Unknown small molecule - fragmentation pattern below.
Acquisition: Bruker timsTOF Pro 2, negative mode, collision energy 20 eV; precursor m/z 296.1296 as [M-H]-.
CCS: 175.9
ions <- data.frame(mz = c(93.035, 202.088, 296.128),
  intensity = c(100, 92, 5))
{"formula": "C18H19NO3", "smiles": "O=C(c1ccccc1O)N1CCC(Oc2ccccc2)CC1"}
